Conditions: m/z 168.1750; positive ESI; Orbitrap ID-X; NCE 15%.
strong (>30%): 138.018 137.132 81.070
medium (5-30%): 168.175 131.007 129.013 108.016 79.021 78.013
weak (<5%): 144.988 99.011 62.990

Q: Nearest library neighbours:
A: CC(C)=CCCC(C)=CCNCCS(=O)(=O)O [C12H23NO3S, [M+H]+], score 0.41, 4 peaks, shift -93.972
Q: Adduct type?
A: [M+H]+
Q: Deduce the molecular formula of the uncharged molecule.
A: C11H21N
Q: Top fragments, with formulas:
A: 137.132 C10H17+; 81.070 C6H9+
Q: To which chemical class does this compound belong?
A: Lipids and lipid-like molecules > Prenol lipids > Monoterpenoids
Q: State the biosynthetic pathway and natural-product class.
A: Terpenoids > Monoterpenoids
Q: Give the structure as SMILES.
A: CNC1(C)C2CCC(C2)C1(C)C
Q: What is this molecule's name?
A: N,2,3,3-tetramethylbicyclo[2.2.1]heptan-2-amine
Q: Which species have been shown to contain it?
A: Wettsteinia inversa
